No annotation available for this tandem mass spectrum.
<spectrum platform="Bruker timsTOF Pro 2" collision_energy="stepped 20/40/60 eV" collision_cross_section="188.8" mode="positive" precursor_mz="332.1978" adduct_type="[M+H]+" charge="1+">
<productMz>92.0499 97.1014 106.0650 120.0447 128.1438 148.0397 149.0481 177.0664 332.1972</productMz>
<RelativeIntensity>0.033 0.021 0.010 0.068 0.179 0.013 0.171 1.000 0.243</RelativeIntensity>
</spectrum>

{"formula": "C18H25N3O3", "smiles": "n1(C)c(=O)oc2ccc(NCC(=O)N(C)CC3CCCCC3)cc21"}
